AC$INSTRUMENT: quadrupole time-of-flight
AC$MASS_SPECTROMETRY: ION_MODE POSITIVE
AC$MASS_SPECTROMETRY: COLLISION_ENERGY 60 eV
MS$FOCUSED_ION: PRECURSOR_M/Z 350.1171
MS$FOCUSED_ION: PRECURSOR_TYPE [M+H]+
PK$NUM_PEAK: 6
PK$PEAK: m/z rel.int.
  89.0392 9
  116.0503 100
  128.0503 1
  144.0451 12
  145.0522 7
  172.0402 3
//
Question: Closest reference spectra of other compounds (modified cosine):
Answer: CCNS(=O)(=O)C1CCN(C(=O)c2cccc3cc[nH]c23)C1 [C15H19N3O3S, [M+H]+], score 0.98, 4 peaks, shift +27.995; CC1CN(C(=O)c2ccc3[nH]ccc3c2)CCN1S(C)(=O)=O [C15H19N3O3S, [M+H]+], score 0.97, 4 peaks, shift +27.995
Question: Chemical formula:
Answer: C16H19N3O4S
Question: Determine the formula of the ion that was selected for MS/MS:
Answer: C16H20N3O4S+
Question: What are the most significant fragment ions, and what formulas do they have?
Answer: 145.0522 C9H7NO+; 144.0451 C9H6NO+; 116.0503 C8H6N+
Question: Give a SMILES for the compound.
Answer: CS(=O)(=O)NC1CCCN(C(=O)c2cc(O)nc3ccccc23)C1
